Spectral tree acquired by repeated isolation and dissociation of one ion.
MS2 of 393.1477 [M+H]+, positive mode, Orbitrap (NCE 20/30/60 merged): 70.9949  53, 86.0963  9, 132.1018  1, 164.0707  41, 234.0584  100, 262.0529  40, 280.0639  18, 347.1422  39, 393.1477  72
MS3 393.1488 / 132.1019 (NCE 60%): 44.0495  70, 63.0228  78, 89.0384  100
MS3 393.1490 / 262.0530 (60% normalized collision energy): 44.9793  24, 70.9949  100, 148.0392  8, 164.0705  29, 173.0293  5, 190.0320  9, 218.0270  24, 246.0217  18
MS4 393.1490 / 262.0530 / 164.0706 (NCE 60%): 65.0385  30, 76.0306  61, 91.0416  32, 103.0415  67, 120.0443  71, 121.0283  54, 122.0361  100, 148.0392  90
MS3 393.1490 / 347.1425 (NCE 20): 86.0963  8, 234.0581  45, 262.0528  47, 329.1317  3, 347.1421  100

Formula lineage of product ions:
C19H25N2O5S+, minus C13H11NO3S gives C6H14NO2+
C19H25N2O5S+, minus C6H13NO2 gives C13H12NO3S+
C19H25N2O5S+, minus CH2O2 gives C18H23N2O3S+
Formula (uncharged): C19H24N2O5S. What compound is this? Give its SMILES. COc1cccc(-c2nc(CC(=O)NC(CC(C)C)C(=O)O)cs2)c1OC.
